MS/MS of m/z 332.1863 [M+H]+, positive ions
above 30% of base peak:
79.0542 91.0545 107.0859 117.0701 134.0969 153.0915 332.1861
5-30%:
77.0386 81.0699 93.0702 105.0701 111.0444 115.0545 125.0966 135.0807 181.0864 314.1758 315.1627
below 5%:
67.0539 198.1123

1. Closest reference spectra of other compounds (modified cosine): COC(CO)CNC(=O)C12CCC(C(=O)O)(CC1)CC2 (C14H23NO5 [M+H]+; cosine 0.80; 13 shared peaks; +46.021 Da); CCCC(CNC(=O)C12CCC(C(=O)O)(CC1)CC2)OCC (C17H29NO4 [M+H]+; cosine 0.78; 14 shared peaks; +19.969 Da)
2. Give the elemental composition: C19H25NO4
3. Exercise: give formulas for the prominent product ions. 315.1627 C19H23O4+; 153.0915 C9H13O2+; 135.0807 C9H11O+; 134.0969 C9H12N+; 117.0701 C9H9+; 107.0859 C8H11+; 91.0545 C7H7+; 79.0542 C6H7+
4. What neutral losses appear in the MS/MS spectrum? H3N (ammonia) to 315.1627
5. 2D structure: O=C(NC(CO)Cc1ccccc1)C12CCC(C(=O)O)(CC1)CC2
6. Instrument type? Bruker timsTOF Pro 2
7. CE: 20/40/60 eV combined
8. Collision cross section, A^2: 180.1
